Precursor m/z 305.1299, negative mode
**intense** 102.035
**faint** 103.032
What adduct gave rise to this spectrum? [M-H]-
Monoisotopic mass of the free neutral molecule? 306.1368
Assigned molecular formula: C19H18N2O2
Fragment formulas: 102.035 C7H4N-
Functional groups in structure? amide, nitrile, benzene ring
Q: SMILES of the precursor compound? c1ccc(C(=O)NCC2CCOC2c2ccccc2)cc1C#N
Instrument: Bruker timsTOF Pro 2
Collision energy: 60 eV
Collision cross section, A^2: 177.5
